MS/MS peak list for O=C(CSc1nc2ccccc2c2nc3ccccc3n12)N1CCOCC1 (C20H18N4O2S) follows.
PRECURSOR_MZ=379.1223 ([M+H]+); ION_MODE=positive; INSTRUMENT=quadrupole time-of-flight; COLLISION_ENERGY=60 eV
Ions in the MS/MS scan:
strong (>30%): 100.076 [C5H10NO+] 220.088 [C14H10N3+] 251.051 264.060 [C15H10N3S+]
medium (5-30%): 70.065 [C4H8N+] 72.081 [C4H10N+] 86.060 [C4H8NO+] 88.076 [C4H10NO+] 92.049 [C6H6N+] 132.048 [C5H10NOS+] 146.006 219.079 236.081 250.044 [C14H8N3S+] 263.052
weak (<5%): 232.087
Collision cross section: 188.8
